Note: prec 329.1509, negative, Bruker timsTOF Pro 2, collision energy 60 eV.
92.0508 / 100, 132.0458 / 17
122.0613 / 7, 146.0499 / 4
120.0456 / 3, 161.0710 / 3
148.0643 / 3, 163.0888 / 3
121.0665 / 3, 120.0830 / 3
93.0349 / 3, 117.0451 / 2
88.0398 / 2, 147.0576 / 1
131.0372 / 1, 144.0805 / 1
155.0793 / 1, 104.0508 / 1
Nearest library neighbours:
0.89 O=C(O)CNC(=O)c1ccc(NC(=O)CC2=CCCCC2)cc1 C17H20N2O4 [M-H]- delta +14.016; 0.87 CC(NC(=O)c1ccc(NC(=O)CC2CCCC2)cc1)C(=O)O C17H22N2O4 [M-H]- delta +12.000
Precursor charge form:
[M-H]-
What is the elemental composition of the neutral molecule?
C18H22N2O4
Calculate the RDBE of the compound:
9
Detected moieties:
carboxylic acid; amide; benzene ring
Structure, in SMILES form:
CC(NC(=O)c1ccc(NC(=O)CC2=CCCCC2)cc1)C(=O)O
